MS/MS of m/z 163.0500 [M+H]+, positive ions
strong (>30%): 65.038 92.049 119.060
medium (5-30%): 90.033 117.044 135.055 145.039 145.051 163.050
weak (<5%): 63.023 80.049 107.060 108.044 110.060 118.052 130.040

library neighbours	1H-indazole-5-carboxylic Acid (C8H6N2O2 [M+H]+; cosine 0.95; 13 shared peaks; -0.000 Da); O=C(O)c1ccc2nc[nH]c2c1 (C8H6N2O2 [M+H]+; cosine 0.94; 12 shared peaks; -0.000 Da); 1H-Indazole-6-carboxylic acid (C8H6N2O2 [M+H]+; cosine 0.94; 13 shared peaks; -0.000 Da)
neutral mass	162.0429
formula	C8H6N2O2
rdbe	7
smiles	O=C(O)c1cccc2[nH]ncc12
name	1H-Indazole-4-carboxylic Acid
instrument	Orbitrap ID-X
collision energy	NCE 45
